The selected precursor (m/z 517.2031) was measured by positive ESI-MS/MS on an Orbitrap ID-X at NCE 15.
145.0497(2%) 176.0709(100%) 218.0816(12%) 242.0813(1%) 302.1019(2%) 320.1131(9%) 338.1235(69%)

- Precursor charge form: [M+NH4]+
- Determine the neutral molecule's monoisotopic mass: 499.1690
- Based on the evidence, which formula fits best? C22H29NO12
- Which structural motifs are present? carboxylic acid, alcohol, glycoside, benzene ring, indole
- What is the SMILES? O=C(O)Cc1cn(C2OC(CO)C(O)C(O)C2OC2OC(CO)C(O)C(O)C2O)c2ccccc12
